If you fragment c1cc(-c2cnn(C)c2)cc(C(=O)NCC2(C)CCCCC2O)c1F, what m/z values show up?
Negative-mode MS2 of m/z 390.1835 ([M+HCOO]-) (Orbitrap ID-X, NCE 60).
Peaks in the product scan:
<pre>
(41.9981,4) (CNO-)
(44.9977,100)
(111.0811,7) (C7H11O-)
(155.0609,5) (C10H7N2-)
(175.0670,4) (C10H8FN2-)
</pre>
